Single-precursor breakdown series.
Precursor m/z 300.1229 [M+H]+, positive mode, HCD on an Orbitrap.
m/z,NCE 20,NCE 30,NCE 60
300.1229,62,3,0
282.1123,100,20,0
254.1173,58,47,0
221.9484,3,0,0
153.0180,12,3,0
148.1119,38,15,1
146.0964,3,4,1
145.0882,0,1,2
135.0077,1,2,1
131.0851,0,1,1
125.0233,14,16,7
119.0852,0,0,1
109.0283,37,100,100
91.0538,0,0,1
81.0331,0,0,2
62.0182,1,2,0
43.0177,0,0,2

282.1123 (C17H16NO3+) rules the low-energy spectrum, and 109.0283 (C6H5O2+) rules the high-energy one.
{"formula": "C17H17NO4", "smiles": "O=C(O)Cc1occc1C(=O)N1CCc2ccccc2CC1"}
